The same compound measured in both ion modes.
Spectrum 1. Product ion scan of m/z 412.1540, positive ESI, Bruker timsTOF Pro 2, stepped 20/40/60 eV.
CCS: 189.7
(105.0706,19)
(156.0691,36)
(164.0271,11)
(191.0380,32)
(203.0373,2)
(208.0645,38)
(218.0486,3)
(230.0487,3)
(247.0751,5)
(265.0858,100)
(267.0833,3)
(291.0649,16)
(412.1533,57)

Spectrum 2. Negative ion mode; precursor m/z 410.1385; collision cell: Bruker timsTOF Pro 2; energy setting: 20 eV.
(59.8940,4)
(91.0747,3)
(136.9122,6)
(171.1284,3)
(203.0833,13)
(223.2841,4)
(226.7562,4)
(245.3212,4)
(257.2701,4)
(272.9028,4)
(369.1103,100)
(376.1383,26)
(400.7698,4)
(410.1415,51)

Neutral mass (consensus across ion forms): 411.1467 from 412.1540 as [M+H]+; 411.1458 from 410.1385 as [M-H]-
1. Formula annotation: C21H22ClN5O2
2. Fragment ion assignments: from the [M-H]- precursor, 203.0833 C11H11N2O2-
3. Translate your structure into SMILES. Cc1ccc(CNC(=O)NCC(=O)NCc2c(Cl)cccc2-n2ccnc2)cc1
4. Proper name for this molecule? N-{[2-chloro-6-(1H-imidazol-1-yl)phenyl]methyl}-2-({[(4-methylphenyl)methyl]carbamoyl}amino)acetamide
